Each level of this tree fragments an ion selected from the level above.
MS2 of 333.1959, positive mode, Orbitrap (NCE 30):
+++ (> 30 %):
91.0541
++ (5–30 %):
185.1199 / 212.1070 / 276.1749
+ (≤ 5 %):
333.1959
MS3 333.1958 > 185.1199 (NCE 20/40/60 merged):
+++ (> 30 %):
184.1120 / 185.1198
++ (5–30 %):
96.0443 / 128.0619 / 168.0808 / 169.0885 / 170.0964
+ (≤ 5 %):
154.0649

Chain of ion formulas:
C22H25N2O+ -(C9H10NO)-> C13H15N+
ADDUCT: [M+H]+
FORMULA: C22H24N2O
SMILES: Cc1ccc(-c2cc(C(=O)N(C)Cc3ccccc3)c(C)[nH]2)cc1C
